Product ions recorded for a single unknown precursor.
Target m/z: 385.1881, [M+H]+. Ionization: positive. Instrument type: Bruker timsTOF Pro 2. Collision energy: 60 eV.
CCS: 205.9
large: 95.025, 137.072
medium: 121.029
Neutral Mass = 384.1798
Precursor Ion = C20H25N4O4+
Fragments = 137.072 C7H9N2O+, 121.029 C7H5O2+, 95.025 C4H3N2O+
Formula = C20H24N4O4
Rdbe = 11
Groups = carboxylic acid, amide, benzene ring, piperidine, pyrazole
Smiles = CC(C)n1ccc(C(=O)Nc2ccc(C(=O)N3CCC(C(=O)O)CC3)cc2)n1
